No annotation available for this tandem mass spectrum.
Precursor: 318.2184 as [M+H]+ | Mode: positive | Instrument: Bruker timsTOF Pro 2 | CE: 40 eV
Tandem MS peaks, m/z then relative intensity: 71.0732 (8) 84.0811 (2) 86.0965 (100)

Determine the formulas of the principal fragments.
86.0965 C5H12N+, 71.0732 C4H9N+
So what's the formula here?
C18H27N3O2
Detected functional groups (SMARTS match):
amide; lactam; tertiary amine; benzene ring
What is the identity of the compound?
2-(dimethylamino)-N-[(1-methyl-5-oxo-2-phenylpyrrolidin-3-yl)methyl]butanamide
SMILES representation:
CCC(C(=O)NCC1CC(=O)N(C)C1c1ccccc1)N(C)C
